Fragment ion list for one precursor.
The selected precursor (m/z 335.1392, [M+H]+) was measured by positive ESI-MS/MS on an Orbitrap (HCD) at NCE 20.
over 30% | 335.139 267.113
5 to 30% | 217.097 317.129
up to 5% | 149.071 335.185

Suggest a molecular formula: C20H18N2O3. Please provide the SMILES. Cc1ccc(NC(=O)c2ccco2)cc1NC(=O)Cc1ccccc1.
